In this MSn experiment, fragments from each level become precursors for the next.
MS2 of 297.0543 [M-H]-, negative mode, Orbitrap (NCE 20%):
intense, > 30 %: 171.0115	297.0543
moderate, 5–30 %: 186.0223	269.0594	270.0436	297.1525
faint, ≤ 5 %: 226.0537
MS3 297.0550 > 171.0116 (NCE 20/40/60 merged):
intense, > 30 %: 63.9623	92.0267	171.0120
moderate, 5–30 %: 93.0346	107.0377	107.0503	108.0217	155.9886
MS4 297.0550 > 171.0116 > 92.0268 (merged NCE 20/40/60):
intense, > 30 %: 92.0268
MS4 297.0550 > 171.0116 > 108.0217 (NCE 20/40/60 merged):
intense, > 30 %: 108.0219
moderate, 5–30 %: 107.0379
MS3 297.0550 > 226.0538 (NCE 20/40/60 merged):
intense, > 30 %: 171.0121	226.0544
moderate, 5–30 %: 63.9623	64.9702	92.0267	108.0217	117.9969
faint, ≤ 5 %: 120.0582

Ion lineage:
C12H13N2O5S- -(C5H6N2O2)-> C7H7O3S- -(CH3O2S)-> C6H4O-
C12H13N2O5S- -(C2HNO2)-> C10H12NO3S-
MolecularFormula:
C12H14N2O5S
Structure, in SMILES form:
N(C1CCC(=O)NC1=O)S(=O)(=O)c1ccc(OC)cc1
